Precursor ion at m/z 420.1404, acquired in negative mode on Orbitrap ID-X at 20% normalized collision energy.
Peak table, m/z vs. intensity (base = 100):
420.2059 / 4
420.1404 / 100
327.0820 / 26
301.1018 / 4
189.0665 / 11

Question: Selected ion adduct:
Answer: [M-H]-
Question: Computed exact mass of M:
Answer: 421.1472
Question: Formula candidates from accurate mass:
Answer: C20H24FN3O4S (+1.2 ppm), C31H19NO (+2.4 ppm), C16H23F3N5O3P (-3.3 ppm); 84 CHNOPSFCl formulas within 5 ppm
Question: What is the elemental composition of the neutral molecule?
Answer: C20H24FN3O4S
Question: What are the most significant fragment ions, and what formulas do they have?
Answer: 327.0820 C14H16FN2O4S-; 189.0665 C10H9N2O2-
Question: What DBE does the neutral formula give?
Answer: 10
Question: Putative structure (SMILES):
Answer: CCN(CC)S(=O)(=O)c1cc(C(=O)NC(C)C(=O)Nc2ccccc2)ccc1F
